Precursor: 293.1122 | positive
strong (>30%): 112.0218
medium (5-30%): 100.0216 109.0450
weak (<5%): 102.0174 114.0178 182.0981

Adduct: [M+H]+
Candidate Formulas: C17H21ClS (-1.1 ppm), C15H17FN2OS (+1.2 ppm), C10H20N4O2S2 (+7.4 ppm), C12H21O6P (-9.1 ppm); 38 CHNOPSFCl formulas within 10 ppm
Formula: C15H17FN2OS
Smiles: CCN(CCc1nccs1)C(=O)Cc1cccc(F)c1
Instrument: Bruker timsTOF Pro 2
Collision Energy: 40 eV
Ccs: 163.0
